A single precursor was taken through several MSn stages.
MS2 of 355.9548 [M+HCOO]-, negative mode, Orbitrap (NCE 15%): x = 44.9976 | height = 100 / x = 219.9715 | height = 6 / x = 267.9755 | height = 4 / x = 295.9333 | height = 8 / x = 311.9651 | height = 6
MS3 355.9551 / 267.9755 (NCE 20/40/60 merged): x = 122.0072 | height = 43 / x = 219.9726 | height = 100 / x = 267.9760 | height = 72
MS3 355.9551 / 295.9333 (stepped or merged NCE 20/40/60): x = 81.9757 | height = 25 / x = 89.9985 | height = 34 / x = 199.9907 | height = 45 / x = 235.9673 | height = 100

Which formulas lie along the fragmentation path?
C14H8Cl2NO4S-, minus C2O4 gives C12H8Cl2NS-
C14H8Cl2NO4S-, minus C2H4O2 gives C12H4Cl2NO2S-
What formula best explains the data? C13H7Cl2NO2S. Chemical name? 2-Oxo-4-(methylthio)-6-(3,4-dichlorophenyl)-2H-pyran-3-carbonitrile. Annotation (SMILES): CSc1cc(-c2ccc(Cl)c(Cl)c2)oc(=O)c1C#N.
